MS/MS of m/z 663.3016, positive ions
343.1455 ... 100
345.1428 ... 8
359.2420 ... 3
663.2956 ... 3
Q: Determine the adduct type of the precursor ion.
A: [2M+Na]+
Q: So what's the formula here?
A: C17H24N2O2S
Q: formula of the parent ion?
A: C34H48N4NaO4S2+
Q: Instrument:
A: Bruker timsTOF Pro 2
Q: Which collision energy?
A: 20/40/60 eV combined
Q: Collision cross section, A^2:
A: 263.1
